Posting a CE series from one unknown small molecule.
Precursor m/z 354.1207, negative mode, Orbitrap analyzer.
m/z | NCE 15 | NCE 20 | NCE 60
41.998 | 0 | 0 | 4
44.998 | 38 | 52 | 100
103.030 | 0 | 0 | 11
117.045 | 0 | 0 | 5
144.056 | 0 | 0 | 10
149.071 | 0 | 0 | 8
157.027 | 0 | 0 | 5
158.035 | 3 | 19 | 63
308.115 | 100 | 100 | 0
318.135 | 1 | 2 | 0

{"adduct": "[M+HCOO]-", "fragments": "308.115 C16H14N5O2-; 158.035 C8H4N3O-; 103.030 C6H3N2-", "formula": "C16H15N5O2", "smiles": "COc1cc(N2CCN(c3ccc(C#N)cn3)CC2=O)ccn1"}
